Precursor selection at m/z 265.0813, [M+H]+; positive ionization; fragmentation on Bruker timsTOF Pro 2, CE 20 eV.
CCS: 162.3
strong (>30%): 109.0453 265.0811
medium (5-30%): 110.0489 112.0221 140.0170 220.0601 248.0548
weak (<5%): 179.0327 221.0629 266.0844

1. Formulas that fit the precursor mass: C13H13FN2OS (+2.9 ppm), C18H10F2 (-3.9 ppm), C16H12N2S (+7.2 ppm); 33 CHNOPSFCl formulas within 10 ppm
2. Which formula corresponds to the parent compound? C13H13FN2OS
3. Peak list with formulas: 248.0548 C13H11FNOS+, 140.0170 C6H6NOS+, 109.0453 C7H6F+
4. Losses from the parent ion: H3N (ammonia) to 248.0548
5. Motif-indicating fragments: 109.0453 = fluorobenzyl
6. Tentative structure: Cc1nc(CC(=O)NCc2ccc(F)cc2)cs1
7. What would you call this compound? N-[(4-fluorophenyl)methyl]-2-(2-methyl-1,3-thiazol-4-yl)acetamide
